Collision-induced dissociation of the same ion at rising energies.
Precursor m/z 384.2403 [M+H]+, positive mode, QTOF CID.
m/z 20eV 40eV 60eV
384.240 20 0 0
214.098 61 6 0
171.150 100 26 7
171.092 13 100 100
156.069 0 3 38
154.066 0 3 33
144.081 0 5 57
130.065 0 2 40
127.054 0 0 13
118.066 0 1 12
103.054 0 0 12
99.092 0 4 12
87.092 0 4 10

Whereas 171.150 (C9H19N2O+) is the most intense fragment under gentle conditions, 171.092 (C11H11N2+) prevails under harsh ones.
fragments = 214.098 C12H12N3O+; 171.150 C9H19N2O+; 171.092 C11H11N2+; 156.069 C10H8N2+; 154.066 C11H8N+; 118.066 C8H8N+; 99.092 C5H11N2+
formula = C21H29N5O2
smiles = Cc1ccn(-c2ccccc2CNC(=O)N2CCN(C3CCOCC3)CC2)n1
